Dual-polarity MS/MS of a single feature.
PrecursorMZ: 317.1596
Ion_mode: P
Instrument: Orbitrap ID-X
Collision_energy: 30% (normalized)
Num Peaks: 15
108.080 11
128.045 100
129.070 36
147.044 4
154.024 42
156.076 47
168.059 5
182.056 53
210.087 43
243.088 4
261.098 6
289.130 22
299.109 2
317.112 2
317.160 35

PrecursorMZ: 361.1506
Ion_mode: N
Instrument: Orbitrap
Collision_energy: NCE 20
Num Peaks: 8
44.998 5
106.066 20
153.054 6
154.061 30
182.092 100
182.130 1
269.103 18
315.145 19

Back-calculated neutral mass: 316.1523 from 317.1596 as [M+H]+, 316.1524 from 361.1506 as [M+HCOO]-.
{"formula": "C16H20N4O3", "fragments": "from the [M+H]+ precursor, 289.130 C14H17N4O3+, 210.087 C9H12N3O3+, 182.056 C7H8N3O3+, 156.076 C6H10N3O2+, 108.080 C7H10N+", "smiles": "CCOc1ncc(NC(=O)Nc2ccccc2C)c(OCC)n1"}
